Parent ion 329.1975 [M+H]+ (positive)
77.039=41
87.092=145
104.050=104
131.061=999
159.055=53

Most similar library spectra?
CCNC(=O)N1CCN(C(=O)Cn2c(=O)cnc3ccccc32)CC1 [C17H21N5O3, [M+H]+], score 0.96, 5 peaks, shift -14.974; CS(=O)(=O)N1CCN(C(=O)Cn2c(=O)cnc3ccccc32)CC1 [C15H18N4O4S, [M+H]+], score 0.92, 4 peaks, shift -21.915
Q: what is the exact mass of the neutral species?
328.1899
State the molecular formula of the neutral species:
C18H24N4O2
Structure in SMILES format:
C(=O)(Cn1c(=O)cnc2ccccc21)N1CCN(C(C)(C)C)CC1
What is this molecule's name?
1-[2-(4-tert-butylpiperazin-1-yl)-2-oxoethyl]-1,2-dihydroquinoxalin-2-one
Which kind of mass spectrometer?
Bruker timsTOF Pro 2
Collision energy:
60 eV
CCS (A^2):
173.6
